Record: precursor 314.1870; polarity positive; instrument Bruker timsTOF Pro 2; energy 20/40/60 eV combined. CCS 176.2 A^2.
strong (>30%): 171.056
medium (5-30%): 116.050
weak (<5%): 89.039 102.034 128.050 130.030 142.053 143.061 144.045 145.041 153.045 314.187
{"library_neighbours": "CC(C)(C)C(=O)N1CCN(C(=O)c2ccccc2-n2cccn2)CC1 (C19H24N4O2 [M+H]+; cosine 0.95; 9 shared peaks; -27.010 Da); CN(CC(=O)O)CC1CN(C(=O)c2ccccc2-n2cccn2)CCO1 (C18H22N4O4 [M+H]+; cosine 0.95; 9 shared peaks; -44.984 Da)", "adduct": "[M+H]+", "candidate_formulas": "C18H23N3O2 (+2.2 ppm), C8H24FN9OS (-3.6 ppm), C13H29FNO4P (-6.7 ppm); 25 CHNOPSFCl formulas within 10 ppm", "formula": "C18H23N3O2", "smiles": "CC1(C)CCCC(CNC(=O)c2ccccc2-n2cccn2)O1", "name": "N-[(6,6-dimethyloxan-2-yl)methyl]-2-(1H-pyrazol-1-yl)benzamide"}
